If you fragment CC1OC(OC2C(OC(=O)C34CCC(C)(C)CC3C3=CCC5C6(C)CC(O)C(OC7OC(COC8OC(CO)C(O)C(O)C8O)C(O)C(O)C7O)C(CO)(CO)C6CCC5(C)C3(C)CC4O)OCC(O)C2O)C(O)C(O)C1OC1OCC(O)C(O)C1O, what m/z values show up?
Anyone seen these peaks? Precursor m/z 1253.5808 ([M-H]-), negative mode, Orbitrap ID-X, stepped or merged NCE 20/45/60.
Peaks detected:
s [> 30 %] at m/z 71.0135 89.0240 101.0238 113.0237.
